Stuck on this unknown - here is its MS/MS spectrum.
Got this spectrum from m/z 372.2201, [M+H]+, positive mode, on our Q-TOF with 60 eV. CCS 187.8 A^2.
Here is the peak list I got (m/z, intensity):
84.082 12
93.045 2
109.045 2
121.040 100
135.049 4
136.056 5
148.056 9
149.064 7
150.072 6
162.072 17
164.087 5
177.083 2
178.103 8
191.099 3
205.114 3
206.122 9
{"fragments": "162.072 C10H9FN+; 121.040 C6H5N2O+; 84.082 C5H10N+", "formula": "C20H26FN5O", "groups": "tertiary amine; aniline nitrogen; urea; benzene ring; pyridine; piperazine; aryl fluoride", "smiles": "CCN1CCN(c2ccc(F)cc2C(C)NC(=O)Nc2cccnc2)CC1"}
